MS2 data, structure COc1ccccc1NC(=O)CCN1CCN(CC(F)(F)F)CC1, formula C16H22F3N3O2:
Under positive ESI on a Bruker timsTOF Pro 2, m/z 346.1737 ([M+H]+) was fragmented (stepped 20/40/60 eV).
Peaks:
70.0655 8
98.0843 10
110.0216 15
138.0530 40
166.0716 4
181.0953 100
346.1745 43
CCS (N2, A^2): 185.2
